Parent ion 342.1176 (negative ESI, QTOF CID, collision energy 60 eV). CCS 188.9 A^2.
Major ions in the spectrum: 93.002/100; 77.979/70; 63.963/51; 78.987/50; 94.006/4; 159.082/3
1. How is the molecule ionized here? [M-H]-
2. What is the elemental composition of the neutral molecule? C19H21NO3S
3. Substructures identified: amide, sulfone, benzene ring
4. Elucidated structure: CS(=O)(=O)CC(NC(=O)c1ccc2c(c1)CCC2)c1ccccc1
